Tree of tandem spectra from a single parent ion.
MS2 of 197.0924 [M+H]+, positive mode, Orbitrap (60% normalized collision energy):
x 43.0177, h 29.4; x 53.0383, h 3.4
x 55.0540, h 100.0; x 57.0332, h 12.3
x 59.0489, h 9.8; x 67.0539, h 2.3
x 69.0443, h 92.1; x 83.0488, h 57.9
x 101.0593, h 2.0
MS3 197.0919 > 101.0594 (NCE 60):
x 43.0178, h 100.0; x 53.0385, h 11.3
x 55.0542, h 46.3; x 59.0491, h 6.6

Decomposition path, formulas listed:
C9H13N2O3+ -(C4H4N2O)-> C5H9O2+
FORMULA: C9H12N2O3
SMILES: O=C(O)C1CCC(Cn2ccnc2)O1
